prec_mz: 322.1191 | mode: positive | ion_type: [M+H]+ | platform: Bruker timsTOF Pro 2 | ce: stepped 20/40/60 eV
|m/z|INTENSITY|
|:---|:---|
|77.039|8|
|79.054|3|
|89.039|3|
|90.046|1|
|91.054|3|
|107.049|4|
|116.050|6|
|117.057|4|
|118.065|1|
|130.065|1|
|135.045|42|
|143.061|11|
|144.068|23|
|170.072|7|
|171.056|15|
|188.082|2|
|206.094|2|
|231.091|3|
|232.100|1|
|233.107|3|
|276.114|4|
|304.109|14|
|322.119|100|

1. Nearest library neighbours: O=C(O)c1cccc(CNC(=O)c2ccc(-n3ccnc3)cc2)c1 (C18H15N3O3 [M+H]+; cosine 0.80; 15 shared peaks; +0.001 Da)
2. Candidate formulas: C18H15N3O3 (+1.5 ppm), C10H16F5N3O3 (+2.0 ppm), C16H12FN7 (-6.2 ppm), C12H23ClF3NOS (-7.1 ppm); 53 CHNOPSFCl formulas within 10 ppm
3. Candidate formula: C18H15N3O3
4. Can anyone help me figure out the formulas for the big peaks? 304.109 C18H14N3O2+; 171.056 C10H7N2O+; 144.068 C9H8N2+; 143.061 C9H7N2+; 135.045 C8H7O2+
5. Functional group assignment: carboxylic acid; amide; benzene ring; imidazole
6. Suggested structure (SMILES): O=C(O)c1cccc(CNC(=O)c2cccc(-n3ccnc3)c2)c1
7. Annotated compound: 3-({[3-(1H-imidazol-1-yl)phenyl]formamido}methyl)benzoic acid
